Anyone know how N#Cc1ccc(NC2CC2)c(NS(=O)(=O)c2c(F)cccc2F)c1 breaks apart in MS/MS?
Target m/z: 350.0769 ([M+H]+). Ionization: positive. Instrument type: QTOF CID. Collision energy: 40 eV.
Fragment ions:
117.0445[2], 132.0557[5], 143.0609[3], 144.0561[100], 155.0608[72], 172.0871[13]
CCS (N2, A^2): 173.3
